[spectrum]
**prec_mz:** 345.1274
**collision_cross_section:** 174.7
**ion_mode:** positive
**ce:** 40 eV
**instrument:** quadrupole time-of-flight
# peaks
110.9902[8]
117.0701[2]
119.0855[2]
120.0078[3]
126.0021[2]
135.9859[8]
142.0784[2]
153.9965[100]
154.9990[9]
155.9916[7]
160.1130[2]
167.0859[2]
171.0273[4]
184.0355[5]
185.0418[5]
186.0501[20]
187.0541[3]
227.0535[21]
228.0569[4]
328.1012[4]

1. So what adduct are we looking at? [M+H]+
2. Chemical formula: C18H20N2O3S
3. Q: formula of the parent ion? C18H21N2O3S+
4. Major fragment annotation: 328.1012 C18H18NO3S+, 227.0535 C14H11OS+, 153.9965 C6H4NO2S+, 135.9859 C6H2NOS+, 110.9902 C5H3OS+
5. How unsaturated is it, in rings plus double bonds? 10
6. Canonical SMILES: Cc1ccccc1C1CN(C(=O)c2cc(C(N)=O)cs2)C(C)CO1
